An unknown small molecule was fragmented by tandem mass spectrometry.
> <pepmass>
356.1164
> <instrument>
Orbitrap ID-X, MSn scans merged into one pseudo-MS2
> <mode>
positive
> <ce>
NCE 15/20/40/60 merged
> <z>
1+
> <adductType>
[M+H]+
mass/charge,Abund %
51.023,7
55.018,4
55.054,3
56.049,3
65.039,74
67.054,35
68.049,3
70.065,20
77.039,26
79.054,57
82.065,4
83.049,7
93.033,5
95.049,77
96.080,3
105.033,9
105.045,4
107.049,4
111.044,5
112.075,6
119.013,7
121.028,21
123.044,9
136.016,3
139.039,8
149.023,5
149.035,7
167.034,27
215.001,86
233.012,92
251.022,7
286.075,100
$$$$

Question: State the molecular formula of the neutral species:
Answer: C16H21NO6S
Question: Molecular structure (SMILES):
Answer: O(C)c1cc(C(=O)O)ccc1S(=O)(=O)N(CC1CCOC1)C1CC1
